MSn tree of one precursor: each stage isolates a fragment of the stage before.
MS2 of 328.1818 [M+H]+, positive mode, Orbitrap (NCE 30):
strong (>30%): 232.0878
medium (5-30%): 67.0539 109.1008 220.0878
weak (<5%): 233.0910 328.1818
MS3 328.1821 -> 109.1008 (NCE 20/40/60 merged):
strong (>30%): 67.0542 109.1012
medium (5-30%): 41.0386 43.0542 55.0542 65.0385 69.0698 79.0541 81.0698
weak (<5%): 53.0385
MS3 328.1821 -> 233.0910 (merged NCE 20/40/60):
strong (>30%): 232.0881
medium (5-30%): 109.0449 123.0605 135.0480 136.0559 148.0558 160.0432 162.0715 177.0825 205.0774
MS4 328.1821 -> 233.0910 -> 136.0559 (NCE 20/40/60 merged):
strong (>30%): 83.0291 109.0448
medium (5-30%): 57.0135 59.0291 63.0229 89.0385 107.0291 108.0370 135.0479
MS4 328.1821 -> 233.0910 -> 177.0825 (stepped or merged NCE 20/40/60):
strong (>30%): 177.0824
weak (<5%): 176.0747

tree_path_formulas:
C19H23FN3O+ -(C11H10FN3O)-> C8H13+
formula	C19H22FN3O
smiles	Cc1ccc(-n2ccnc(NCCC3=CCCCC3)c2=O)cc1F
